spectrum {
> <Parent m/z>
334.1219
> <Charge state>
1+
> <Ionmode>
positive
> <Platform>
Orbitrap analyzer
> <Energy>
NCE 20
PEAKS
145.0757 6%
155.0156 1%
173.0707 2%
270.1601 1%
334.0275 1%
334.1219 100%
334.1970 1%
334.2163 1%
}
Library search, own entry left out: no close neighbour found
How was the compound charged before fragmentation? [M+H]+
MONOISOTOPIC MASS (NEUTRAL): 333.1147
From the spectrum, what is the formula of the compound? C16H19N3O3S
Top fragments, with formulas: 145.0757 C9H9N2+
Putative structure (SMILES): Cc1cccn2cc(CC(=O)N3CC4CS(=O)(=O)CC4C3)nc12
